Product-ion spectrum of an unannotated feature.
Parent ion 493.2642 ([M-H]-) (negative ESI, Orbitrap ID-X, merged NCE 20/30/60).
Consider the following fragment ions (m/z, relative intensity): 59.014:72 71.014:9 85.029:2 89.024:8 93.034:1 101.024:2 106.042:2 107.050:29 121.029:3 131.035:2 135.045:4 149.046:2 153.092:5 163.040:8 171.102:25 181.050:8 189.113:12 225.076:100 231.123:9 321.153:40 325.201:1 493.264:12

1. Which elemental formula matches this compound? C23H42O11
2. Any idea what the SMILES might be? C(O)C1OC(OC(CC(O)CC(=O)OC(CC(O)CC(=O)O)C(C)CC)C(C)CC)C(O)C1O
